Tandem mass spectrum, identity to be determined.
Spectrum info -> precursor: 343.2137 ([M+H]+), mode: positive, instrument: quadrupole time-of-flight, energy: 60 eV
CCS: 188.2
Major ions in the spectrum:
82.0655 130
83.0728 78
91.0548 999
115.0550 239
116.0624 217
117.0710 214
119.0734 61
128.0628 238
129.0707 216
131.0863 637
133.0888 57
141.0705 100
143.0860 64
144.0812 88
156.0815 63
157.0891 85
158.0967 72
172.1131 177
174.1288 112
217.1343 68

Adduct [M+H]+ -> M = 343.2137 - 1.0073 = 342.2064 Da
Formula: C19H26N4O2, +2.5 ppm, RDBE 9 (one of 33 candidates at 10 ppm).
Fragment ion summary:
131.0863 C10H11+, loss of C9H16N4O2
128.0628 C10H8+, loss of C9H19N4O2
116.0624 C9H8+, loss of C10H19N4O2
115.0550 C9H7+, loss of C10H20N4O2
91.0548 C7H7+, loss of C12H20N4O2; benzyl/tropylium
Fragment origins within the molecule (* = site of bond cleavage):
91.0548 *C(*)c1ccccc1
Pretty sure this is rac-3-(5-ethyl-3-methyl-1,2-oxazol-4-yl)-1-{[(3R,4R)-1-methyl-4-phenylpyrrolidin-3-yl]methyl}urea, C19H26N4O2, SMILES CCc1onc(C)c1NC(=O)NCC1CN(C)CC1c1ccccc1.
